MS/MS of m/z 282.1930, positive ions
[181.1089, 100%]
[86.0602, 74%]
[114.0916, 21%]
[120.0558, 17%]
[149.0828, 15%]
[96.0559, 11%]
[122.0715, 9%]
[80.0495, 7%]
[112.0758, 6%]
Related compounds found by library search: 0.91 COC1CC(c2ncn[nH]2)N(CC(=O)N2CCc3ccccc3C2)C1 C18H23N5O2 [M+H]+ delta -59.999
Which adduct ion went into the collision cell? [M+H]+
Formula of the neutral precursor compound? C13H23N5O2
functional_groups: amide; methoxy; tertiary amine; pyrrolidine
Output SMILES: CCN(C)C(=O)CCN1CC(OC)CC1c1ncn[nH]1
MS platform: Bruker timsTOF Pro 2
Energy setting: 40 eV
Collision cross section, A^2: 164.0
